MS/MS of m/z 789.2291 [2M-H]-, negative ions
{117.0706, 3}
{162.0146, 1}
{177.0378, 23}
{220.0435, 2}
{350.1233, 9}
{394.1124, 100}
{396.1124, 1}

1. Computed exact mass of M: 395.1191
2. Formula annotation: C22H21NO4S
3. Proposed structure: COc1ccc2sc(C(=O)N3CC(C(=O)O)C(c4ccccc4)C3)c(C)c2c1
4. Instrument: Bruker timsTOF Pro 2
5. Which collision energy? 20/40/60 eV combined
6. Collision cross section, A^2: 271.0
